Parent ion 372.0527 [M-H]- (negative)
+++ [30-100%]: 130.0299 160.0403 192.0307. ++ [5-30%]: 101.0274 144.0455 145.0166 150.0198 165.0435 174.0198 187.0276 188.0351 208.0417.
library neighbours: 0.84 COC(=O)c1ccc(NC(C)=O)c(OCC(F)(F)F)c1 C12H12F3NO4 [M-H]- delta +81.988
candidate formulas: C16H14F3NO4S (+1.1 ppm), C16H15ClF3N3S (-7.4 ppm), C10H14ClF6N3O3 (-7.5 ppm); 147 CHNOPSFCl formulas within 10 ppm
formula: C16H14F3NO4S
fragments: 192.0307 C9H6NO4-, 160.0403 C9H6NO2-, 130.0299 C8H4NO-
smiles: COC(=O)c1ccc(NC(=O)Cc2ccsc2)c(OCC(F)(F)F)c1
name: methyl 4-[2-(thiophen-3-yl)acetamido]-3-(2,2,2-trifluoroethoxy)benzoate
instrument: Bruker timsTOF Pro 2
collision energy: 40 eV
ccs: 183.3
